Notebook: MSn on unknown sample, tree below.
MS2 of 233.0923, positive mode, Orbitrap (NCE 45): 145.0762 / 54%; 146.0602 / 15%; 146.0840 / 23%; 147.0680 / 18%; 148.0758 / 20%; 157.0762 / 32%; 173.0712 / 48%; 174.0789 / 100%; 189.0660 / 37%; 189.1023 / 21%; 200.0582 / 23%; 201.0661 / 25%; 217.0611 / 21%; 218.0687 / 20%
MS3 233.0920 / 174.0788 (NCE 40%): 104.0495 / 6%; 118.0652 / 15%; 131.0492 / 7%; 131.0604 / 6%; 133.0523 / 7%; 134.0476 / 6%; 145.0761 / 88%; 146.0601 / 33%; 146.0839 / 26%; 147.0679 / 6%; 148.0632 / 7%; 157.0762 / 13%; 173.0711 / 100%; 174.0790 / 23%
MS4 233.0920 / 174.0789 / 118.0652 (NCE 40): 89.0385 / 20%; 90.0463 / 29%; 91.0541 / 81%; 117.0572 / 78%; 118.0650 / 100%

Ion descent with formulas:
C12H13N2O3+, minus C2H3O2 gives C10H10N2O+
{"adduct": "[M+H]+", "formula": "C12H12N2O3", "name": "1-(2-methoxyphenyl)-5-methyl-1H-pyrazole-4-carboxylic acid", "smiles": "COc1ccccc1-n1ncc(C(=O)O)c1C"}
